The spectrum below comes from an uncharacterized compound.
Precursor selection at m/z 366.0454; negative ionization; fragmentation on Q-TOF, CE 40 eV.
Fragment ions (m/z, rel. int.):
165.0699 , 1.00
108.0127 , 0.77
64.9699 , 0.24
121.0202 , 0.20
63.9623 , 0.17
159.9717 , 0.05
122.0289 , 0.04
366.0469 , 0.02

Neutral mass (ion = [M-H]-): 366.0454 + 1.0073 = 367.0527 Da.
141 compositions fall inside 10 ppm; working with C13H19Cl2N3O3S (+0.7 ppm; RDBE 5).
Observed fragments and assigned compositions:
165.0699 C5H13N2O2S-, loss of C8H5Cl2NO
159.9717 C6H4Cl2N-, loss of C7H14N2O3S
122.0289 C3H8NO2S-, loss of C10H10Cl2N2O
121.0202 C3H7NO2S-, loss of C10H11Cl2N2O
108.0127 C2H6NO2S-, loss of C11H12Cl2N2O
64.9699 HO2S-, loss of C13H17Cl2N3O
63.9623 O2S-, loss of C13H18Cl2N3O
Best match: CCCN(CC(=O)Nc1cc(Cl)ccc1Cl)S(=O)(=O)N(C)C [C13H19Cl2N3O3S]
